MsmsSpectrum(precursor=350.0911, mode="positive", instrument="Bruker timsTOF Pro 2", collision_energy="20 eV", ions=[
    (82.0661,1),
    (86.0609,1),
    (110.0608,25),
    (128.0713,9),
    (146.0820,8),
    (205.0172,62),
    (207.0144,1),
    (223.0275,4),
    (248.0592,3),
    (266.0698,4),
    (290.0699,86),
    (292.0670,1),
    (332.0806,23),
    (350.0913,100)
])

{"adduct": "[M+H]+", "formula": "C16H16ClN3O4", "rdbe": "10", "name": "2-{4-[3-(4-chlorophenyl)-1H-pyrazole-5-carbonyl]morpholin-2-yl}acetic acid", "smiles": "O=C(O)CC1CN(C(=O)c2cc(-c3ccc(Cl)cc3)n[nH]2)CCO1"}
